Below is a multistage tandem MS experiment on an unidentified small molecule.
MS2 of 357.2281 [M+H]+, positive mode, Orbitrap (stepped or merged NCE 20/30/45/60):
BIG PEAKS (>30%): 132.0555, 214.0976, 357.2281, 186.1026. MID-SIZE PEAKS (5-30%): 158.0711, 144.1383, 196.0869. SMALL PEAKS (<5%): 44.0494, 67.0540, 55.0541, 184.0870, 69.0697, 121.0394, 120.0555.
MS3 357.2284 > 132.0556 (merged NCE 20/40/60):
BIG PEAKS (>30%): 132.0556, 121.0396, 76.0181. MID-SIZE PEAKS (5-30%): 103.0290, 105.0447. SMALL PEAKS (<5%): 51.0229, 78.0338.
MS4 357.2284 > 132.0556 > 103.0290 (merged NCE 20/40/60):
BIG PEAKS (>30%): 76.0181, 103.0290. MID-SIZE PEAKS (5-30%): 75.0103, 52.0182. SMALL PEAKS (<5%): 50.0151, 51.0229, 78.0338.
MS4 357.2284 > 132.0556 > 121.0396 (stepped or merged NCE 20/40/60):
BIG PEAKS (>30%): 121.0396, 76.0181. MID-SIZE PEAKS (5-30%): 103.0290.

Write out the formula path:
C20H29N4O2+ -(C13H23NO2)-> C7H6N3+ -(CH3N)-> C6H3N2+
- Based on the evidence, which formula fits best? C20H28N4O2
- Candidate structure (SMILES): c1cc(N2CCC(C(=O)N3CCCOC(C(C)C)C3)CC2)ncc1C#N
